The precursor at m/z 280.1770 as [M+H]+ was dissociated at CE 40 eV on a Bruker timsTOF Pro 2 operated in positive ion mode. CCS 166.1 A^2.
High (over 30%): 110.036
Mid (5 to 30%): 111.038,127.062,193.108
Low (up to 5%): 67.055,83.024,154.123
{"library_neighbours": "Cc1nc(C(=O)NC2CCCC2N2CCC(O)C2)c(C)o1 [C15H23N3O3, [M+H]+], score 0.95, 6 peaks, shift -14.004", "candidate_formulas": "C13H21N5O2 (+0.7 ppm), C13H29NOS2 (+2.4 ppm), C10H22FN5O3 (-3.4 ppm), C11H26N3O3P (-5.2 ppm), C12H25NO6 (+5.5 ppm); 8 CHNOPSFCl formulas within 10 ppm", "formula": "C13H21N5O2", "precursor_ion": "C13H22N5O2+", "smiles": "Cn1ncc(C(=O)NC2CCCC2N2CCC(O)C2)n1"}
